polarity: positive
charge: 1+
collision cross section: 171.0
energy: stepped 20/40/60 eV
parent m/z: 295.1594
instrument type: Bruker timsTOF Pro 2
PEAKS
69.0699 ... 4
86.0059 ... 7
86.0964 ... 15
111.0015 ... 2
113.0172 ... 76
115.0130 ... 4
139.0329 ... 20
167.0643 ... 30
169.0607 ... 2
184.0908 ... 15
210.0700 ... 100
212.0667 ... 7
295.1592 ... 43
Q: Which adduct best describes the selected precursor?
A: [M+H]+
Q: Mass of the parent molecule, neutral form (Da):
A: 294.1514
Q: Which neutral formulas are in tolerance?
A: C14H22N4OS (+2.3 ppm), C13H27ClN2OS (-3.9 ppm), C16H23ClN2O (+7.6 ppm), C14H19FN4O2 (+9.9 ppm); 21 CHNOPSFCl formulas within 10 ppm
Q: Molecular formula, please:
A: C14H22N4OS
Q: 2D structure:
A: CC1(C)CC1NC(=O)NC1CCN(c2nccs2)CC1
